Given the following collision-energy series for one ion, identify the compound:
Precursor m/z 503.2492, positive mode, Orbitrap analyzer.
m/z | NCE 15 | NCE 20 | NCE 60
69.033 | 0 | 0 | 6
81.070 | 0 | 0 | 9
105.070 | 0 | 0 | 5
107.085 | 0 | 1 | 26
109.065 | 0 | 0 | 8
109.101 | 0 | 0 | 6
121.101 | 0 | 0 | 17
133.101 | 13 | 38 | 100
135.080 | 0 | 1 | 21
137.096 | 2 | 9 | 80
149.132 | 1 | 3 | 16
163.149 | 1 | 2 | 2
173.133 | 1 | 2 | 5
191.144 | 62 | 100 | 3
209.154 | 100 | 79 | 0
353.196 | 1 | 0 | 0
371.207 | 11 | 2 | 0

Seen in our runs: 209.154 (C13H21O2+) tops the low-energy scan, 133.101 (C10H13+) tops the high-energy scan.
adduct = [M+H]+
fragments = 371.207 C19H31O7+; 209.154 C13H21O2+; 191.144 C13H19O+; 149.132 C11H17+; 137.096 C9H13O+; 135.080 C9H11O+; 133.101 C10H13+; 121.101 C9H13+
formula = C24H38O11
class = Fatty Acyls / Fatty acyl glycosides
np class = Terpenoids; Apocarotenoids
smiles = CC1=CC(=O)CC(C)(C)C1C=CC(C)OC1OC(COC2OCC(O)C(O)C2O)C(O)C(O)C1O
name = Eriojaposide A
reported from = Eriobotrya japonica
